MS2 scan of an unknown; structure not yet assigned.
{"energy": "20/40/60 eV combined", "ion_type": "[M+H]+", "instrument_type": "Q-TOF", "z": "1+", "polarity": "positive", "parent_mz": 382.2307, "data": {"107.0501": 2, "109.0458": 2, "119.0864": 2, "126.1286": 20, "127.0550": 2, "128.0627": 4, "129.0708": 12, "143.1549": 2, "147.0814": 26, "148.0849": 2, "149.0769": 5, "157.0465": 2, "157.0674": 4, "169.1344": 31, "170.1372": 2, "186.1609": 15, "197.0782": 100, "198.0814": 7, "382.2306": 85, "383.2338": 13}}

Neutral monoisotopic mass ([M+H]+): 382.2307 - 1.0073 = 381.2234 Da
Formula: C20H29F2N3O2, +1.7 ppm, RDBE 7 (one of 38 candidates at 10 ppm).
Working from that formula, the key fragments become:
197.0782 C11H11F2O+, loss of C9H19N3O
186.1609 C9H20N3O+, loss of C11H10F2O
169.1344 C9H17N2O+, loss of C11H13F2NO
126.1286 C8H16N+, loss of C12H14F2N2O2
Pieces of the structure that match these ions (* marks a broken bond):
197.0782 *C1CCCc2cc(OC(F)F)ccc21
186.1609 *NC(=O)NCCC1CCN(C)CC1
169.1344 *C(=O)NCCC1CCN(C)CC1
126.1286 *CCC1CCN(C)CC1
Conclusion: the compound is CN1CCC(CCNC(=O)NC2CCCc3cc(OC(F)F)ccc32)CC1, formula C20H29F2N3O2.
